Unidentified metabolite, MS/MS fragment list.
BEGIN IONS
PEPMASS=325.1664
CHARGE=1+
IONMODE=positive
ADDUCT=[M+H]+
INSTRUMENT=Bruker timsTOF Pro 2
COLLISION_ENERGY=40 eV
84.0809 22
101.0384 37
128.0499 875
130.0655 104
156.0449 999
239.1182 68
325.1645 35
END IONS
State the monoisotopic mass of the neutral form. 324.1586
Formula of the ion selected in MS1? C18H21N4O2+
Which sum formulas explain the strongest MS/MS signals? 156.0449 C10H6NO+, 130.0655 C9H8N+, 128.0499 C9H6N+
Write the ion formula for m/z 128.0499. C9H6N+
The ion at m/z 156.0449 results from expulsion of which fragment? C8H15N3O
Telltale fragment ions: 84.0809 = tetrahydropyridinium (piperidine type)
Composition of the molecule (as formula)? C18H20N4O2
Index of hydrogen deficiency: 11
Please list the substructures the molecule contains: amide, urea, benzene ring, pyridine, piperidine
Identity: 1-[1-(quinoline-4-carbonyl)piperidin-3-yl]imidazolidin-2-one
Output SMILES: O=C(c1ccnc2ccccc12)N1CCCC(N2CCNC2=O)C1
